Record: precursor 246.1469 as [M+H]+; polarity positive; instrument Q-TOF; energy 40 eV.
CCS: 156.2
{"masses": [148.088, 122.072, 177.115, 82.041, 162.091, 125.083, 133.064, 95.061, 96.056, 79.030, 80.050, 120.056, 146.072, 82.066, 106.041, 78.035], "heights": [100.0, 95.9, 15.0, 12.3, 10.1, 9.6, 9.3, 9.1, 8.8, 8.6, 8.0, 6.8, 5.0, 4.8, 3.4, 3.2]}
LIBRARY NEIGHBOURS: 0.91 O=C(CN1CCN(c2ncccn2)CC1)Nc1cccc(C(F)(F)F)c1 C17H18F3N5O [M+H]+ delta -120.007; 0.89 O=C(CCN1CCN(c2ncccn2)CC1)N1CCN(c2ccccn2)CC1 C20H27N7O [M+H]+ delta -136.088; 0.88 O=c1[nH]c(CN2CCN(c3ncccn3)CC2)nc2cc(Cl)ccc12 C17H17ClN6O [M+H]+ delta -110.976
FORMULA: C11H15N7
SMILES: c1cnc(N2CCN(Cc3nc[nH]n3)CC2)nc1
